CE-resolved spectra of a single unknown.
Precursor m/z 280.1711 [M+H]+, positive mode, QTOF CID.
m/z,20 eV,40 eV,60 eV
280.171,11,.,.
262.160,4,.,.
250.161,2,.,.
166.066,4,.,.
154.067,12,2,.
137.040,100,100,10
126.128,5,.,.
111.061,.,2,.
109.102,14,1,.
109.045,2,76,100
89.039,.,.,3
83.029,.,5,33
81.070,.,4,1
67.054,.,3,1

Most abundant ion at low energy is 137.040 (C8H6FO+); at high energy it is 109.045 (C7H6F+).
{"fragments": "154.067 C8H9FNO+; 137.040 C8H6FO+; 109.102 C8H13+; 109.045 C7H6F+", "formula": "C16H22FNO2", "smiles": "Cc1ccc(F)cc1C(=O)NCCC1CCOC(C)C1", "name": "5-fluoro-2-methyl-N-[2-(2-methyloxan-4-yl)ethyl]benzamide"}
